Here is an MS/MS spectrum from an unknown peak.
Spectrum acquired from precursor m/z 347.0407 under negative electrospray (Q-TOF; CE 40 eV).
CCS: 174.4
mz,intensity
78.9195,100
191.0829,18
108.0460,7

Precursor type [M-H]-; M(neutral) = 347.0407 + 1.0073 = 348.0480 Da.
The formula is C16H17BrN2O2 (+1.8 ppm, RDBE 9).
Peak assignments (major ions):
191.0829 C10H11N2O2-, loss of C6H5Br
108.0460 C6H6NO-, loss of C10H10BrNO
78.9195 Br-, loss of C16H16N2O2; bromide
The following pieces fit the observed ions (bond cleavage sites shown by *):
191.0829 *C(C)(C)NC(=O)c1c[nH]c(C)cc1=O
108.0460 *c1c[nH]c(C)cc1=O
With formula C16H17BrN2O2, the structure that explains the spectrum is CC(C)(NC(=O)c1c[nH]c(C)cc1=O)c1ccccc1Br.
